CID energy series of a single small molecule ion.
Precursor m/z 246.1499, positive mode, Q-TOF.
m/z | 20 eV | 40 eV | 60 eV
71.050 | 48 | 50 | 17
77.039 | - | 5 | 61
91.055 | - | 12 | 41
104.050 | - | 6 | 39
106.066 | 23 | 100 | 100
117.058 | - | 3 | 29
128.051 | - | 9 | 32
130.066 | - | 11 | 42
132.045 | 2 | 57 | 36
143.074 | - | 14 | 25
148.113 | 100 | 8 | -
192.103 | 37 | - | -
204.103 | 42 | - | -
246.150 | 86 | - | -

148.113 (C10H14N+) is most intense at low collision energy but is overtaken by 106.066 (C7H8N+) at high collision energy.
What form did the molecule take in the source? [M+H]+. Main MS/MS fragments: 204.103 C12H14NO2+, 192.103 C11H14NO2+, 148.113 C10H14N+, 143.074 C10H9N+, 132.045 C8H6NO+, 130.066 C9H8N+, 128.051 C9H6N+, 117.058 C8H7N+. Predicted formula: C15H19NO2. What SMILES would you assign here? C=CCCc1ccccc1NC(=O)C1CCCO1.
